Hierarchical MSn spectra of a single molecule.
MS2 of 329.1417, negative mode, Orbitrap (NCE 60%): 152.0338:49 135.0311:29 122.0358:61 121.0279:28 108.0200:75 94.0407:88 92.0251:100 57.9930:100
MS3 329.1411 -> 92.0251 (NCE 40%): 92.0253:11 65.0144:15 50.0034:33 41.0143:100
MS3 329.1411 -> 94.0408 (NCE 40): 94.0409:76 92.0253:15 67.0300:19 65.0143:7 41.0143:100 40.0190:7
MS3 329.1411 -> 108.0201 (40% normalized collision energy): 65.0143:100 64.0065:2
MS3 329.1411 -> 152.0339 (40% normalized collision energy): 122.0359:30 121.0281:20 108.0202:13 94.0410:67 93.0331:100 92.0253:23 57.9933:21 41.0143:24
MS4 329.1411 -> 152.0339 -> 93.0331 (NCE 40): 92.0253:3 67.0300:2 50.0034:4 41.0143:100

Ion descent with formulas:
C17H18FN4O2- -(C13H16FNO2)-> C4H2N3-
C17H18FN4O2- -(C13H14FNO2)-> C4H4N3-
C17H18FN4O2- -(C13H16FNO)-> C4H2N3O-
C17H18FN4O2- -(C12H14F)-> C5H4N4O2- -(CHNO2)-> C4H3N3-
1. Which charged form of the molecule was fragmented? [M-H]-
2. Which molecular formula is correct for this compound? C17H19FN4O2
3. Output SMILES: O=C(NO)c1cnc(NC2(c3cccc(F)c3)CCCCC2)nc1
